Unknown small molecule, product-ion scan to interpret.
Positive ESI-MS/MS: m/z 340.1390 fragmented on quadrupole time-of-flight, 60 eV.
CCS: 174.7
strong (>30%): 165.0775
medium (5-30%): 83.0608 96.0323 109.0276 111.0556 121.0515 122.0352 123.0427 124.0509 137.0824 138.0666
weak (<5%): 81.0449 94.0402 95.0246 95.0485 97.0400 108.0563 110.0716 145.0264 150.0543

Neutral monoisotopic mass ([M+H]+): 340.1390 - 1.0073 = 339.1317 Da
Formula: C15H16F3N5O, +3.0 ppm, RDBE 9 (one of 47 candidates at 10 ppm).
Observed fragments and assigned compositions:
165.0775 C7H9N4O+, loss of C8H8F3N
137.0824 C6H9N4+, loss of C9H8F3NO
124.0509 C5H6N3O+, loss of C10H11F3N2
122.0352 C5H4N3O+, loss of C10H13F3N2
110.0716 C5H8N3+, loss of C10H9F3N2O
Fragment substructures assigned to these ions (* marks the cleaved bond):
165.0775 *C(=O)Nc1cncnc1N(C)C
137.0824 *Nc1cncnc1N(C)C
124.0509 *C(=O)Nc1cncnc1*
122.0352 *C(=O)Nc1cncnc1*
The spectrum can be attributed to 3-[4-(dimethylamino)pyrimidin-5-yl]-1-methyl-1-[(3,4,5-trifluorophenyl)methyl]urea, C15H16F3N5O, CN(Cc1cc(F)c(F)c(F)c1)C(=O)Nc1cncnc1N(C)C.
